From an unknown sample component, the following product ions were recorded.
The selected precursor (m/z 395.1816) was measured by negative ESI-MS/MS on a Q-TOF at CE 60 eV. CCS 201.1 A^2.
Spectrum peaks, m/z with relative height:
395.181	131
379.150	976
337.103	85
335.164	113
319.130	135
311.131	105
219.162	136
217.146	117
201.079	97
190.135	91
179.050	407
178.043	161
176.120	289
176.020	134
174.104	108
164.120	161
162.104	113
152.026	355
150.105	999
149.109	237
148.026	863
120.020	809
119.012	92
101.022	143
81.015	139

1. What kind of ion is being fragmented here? [M-H]-
2. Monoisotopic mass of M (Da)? 396.1885
3. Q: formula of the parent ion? C18H22F3N6O-
4. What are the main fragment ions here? 379.150 C17H18F3N6O-, 152.026 C6H3FN3O-, 120.020 C5H2N3O-
5. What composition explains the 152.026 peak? C6H3FN3O-
6. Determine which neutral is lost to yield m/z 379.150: CH4
7. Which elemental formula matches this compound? C18H23F3N6O
8. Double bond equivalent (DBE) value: 9
9. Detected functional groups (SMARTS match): amide; aniline nitrogen; piperazine; pyrazole; pyrimidine; trifluoromethyl
10. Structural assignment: Cc1cc(N2CCN(C(=O)c3c(C(F)(F)F)n[nH]c3C)CC2)nc(C(C)C)n1
